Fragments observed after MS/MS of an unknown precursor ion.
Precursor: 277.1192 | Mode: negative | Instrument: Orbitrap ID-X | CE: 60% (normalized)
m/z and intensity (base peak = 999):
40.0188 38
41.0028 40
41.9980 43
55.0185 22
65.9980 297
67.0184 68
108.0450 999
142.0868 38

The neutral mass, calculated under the [M-H]- assumption, is 277.1192 + 1.0073 = 278.1265 Da.
Exam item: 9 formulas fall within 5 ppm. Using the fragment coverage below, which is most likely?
C14H18N2O4 -0.6 ppm, 100%
C9H19ClN6O2 +2.4 ppm, 100%
C8H19N6O3P +3.1 ppm, 100%
Fragment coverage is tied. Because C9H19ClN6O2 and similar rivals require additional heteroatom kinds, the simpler C14H18N2O4 is chosen (-0.6 ppm; RDBE 7).
Product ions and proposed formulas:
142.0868 C7H12NO2-, loss of C7H5NO2
108.0450 C6H6NO-, loss of C8H11NO3
67.0184 C4H3O-, loss of C10H14N2O3
65.9980 C3NO-, loss of C11H17NO3
41.9980 CNO-, loss of C13H17NO3; cyanate
41.0028 C2HO-, loss of C12H16N2O3
40.0188 C2H2N-, loss of C12H15NO4
Structure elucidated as C1CC(CC(=O)O)CCN1C(=O)c1cc(C2CC2)on1; its formula is C14H18N2O4.
